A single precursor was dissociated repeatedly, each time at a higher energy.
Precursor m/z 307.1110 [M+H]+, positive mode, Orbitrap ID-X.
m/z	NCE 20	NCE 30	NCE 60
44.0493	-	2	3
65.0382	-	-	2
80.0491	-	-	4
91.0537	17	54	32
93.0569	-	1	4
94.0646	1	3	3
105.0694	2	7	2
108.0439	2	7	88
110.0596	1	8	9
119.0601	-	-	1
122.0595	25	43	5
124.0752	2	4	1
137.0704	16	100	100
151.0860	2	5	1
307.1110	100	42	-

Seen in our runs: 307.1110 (C15H19N2O3S+) tops the low-energy scan, 137.0704 (C7H9N2O+) tops the high-energy scan.
1. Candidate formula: C15H18N2O3S
2. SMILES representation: COc1ncccc1CN(C)S(=O)(=O)Cc1ccccc1
3. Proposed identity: N-[(2-METHOXYPYRIDIN-3-YL)METHYL]-N-METHYL-1-PHENYLMETHANESULFONAMIDE
